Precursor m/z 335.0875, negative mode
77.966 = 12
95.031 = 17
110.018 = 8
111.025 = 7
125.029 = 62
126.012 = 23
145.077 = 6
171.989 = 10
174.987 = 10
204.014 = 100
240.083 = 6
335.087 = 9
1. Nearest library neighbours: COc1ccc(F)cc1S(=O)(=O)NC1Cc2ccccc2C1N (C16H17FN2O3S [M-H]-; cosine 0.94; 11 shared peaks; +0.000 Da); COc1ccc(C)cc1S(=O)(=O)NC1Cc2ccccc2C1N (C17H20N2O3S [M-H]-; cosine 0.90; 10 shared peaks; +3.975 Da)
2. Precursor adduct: [M-H]-
3. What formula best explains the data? C16H17FN2O3S
4. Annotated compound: N-[(1R,2R)-1-amino-2,3-dihydro-1H-inden-2-yl]-3-fluoro-2-methoxybenzene-1-sulfonamide
5. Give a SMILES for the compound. COc1c(F)cccc1S(=O)(=O)NC1Cc2ccccc2C1N
6. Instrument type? Bruker timsTOF Pro 2
7. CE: 40 eV
8. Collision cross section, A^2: 173.1
